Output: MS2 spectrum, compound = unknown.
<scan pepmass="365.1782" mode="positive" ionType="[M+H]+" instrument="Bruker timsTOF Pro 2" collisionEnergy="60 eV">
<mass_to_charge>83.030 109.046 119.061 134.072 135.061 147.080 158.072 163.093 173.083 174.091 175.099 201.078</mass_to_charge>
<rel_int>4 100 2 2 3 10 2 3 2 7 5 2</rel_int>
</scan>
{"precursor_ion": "C21H22FN4O+", "formula": "C21H21FN4O", "groups": "amide, benzene ring, aryl fluoride", "smiles": "Cc1nc(-c2cccc(NC(=O)C3(c4cccc(F)c4)CCCC3)c2)n[nH]1"}
